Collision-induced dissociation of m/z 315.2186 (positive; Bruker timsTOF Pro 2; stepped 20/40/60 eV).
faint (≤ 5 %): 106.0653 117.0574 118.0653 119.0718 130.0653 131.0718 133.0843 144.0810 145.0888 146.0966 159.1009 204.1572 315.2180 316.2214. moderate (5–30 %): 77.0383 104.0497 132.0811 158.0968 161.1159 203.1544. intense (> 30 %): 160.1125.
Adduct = [M+H]+
Candidate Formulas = C18H26N4O (+2.1 ppm), C17H31ClN2O (-3.7 ppm), C13H26F4N4 (+6.2 ppm), C11H23FN10 (+7.0 ppm); 13 CHNOPSFCl formulas within 10 ppm
Formula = C18H26N4O
Precursor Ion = C18H27N4O+
Fragments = 203.1544 C13H19N2+, 160.1125 C11H14N+, 158.0968 C11H12N+, 132.0811 C9H10N+, 130.0653 C9H8N+, 118.0653 C8H8N+, 104.0497 C7H6N+, 77.0383 C6H5+
Name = N-methyl-1-phenyl-N-{[5-(propan-2-yl)-1,3,4-oxadiazol-2-yl]methyl}piperidin-3-amine
Smiles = CC(C)c1nnc(CN(C)C2CCCN(c3ccccc3)C2)o1
